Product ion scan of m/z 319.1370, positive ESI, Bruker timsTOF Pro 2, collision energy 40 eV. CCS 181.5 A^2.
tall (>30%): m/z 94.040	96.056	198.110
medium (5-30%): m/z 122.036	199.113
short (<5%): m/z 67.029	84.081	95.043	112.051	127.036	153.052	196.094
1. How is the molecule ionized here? [M+H]+
2. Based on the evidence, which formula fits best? C16H16F2N4O
3. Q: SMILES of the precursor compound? Nc1nccnc1C(=O)N1CCC(c2ccc(F)c(F)c2)CC1
